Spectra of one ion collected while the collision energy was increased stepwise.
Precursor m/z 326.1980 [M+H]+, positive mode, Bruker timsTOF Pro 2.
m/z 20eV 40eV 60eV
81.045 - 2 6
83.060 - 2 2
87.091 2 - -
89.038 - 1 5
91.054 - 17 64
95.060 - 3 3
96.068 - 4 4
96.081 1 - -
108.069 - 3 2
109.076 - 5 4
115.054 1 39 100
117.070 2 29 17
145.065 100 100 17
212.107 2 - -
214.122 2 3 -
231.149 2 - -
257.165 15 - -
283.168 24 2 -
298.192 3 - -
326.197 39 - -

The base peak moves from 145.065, C10H9O+, at the lowest energy to 115.054, C9H7+, at the highest.
Question: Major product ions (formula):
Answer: 257.165 C16H21N2O+; 145.065 C10H9O+; 117.070 C9H9+; 115.054 C9H7+; 91.054 C7H7+
Question: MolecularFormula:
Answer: C18H23N5O
Question: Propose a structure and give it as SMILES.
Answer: CN(C)C1CN(C(=O)c2cccc(C3CC3)c2)CC1n1ccnn1
Question: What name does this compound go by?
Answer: (3R,4S)-1-(3-cyclopropylbenzoyl)-N,N-dimethyl-4-(1H-1,2,3-triazol-1-yl)pyrrolidin-3-amine
